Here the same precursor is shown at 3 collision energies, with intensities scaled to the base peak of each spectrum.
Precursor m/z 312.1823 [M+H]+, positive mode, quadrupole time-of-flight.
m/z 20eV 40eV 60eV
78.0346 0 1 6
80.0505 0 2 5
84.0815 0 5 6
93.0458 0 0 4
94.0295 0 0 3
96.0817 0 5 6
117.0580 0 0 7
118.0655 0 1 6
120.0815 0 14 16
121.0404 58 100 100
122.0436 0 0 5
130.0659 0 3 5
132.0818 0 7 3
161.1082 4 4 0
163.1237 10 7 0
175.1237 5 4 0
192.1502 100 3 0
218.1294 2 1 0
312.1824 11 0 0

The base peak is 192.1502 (C11H18N3+) when the collision energy is low and 121.0404 (C6H5N2O+) when it is high.
Fragments: 192.1502 C11H18N3+, 121.0404 C6H5N2O+, 120.0815 C8H10N+
Formula: C17H21N5O
Smiles: CN1CCC(CNC(=O)Nc2cccnc2)C1c1cccnc1
